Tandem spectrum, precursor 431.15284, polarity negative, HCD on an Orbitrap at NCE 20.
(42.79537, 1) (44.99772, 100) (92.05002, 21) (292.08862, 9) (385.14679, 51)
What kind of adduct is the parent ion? [M+HCOO]-. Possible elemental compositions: C23H19FN4O (+0.9 ppm), C16H29Cl2FN2O3 (+1.8 ppm), C13H17F3N10O (+1.9 ppm), C15H23F5N4S (-4.5 ppm); 59 CHNOPSFCl formulas within 5 ppm. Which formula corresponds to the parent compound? C23H19FN4O. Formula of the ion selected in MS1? C24H20FN4O3-. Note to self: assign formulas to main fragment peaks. 385.14679 C23H18FN4O-; 292.08862 C17H11FN3O-; 92.05002 C6H6N-. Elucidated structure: O=C(Cc1cccnc1)NCc1cn(-c2ccccc2)nc1-c1ccc(F)cc1.
